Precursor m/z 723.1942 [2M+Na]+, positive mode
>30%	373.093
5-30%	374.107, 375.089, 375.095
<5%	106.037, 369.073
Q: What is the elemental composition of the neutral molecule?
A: C17H19ClN2O4
Q: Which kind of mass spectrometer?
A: Bruker timsTOF Pro 2
Q: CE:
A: 40 eV
Q: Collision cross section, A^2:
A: 253.4
